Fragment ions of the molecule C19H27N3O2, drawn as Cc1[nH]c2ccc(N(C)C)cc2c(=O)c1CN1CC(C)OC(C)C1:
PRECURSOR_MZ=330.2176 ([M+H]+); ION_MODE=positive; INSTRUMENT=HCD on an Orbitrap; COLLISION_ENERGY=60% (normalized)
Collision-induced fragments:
BIG PEAKS (> 30 %):
215.1179 [C13H15N2O+]
MID-SIZE PEAKS (5–30 %):
84.0803 [C5H10N+] 187.1227 [C12H15N2+] 200.0943 [C12H12N2O+]
SMALL PEAKS (≤ 5 %):
67.0538 [C5H7+] 161.1070 [C10H13N2+] 199.0866 [C12H11N2O+] 56.0491 [C3H6N+] 55.0539 [C4H7+] 172.0992 [C11H12N2+]
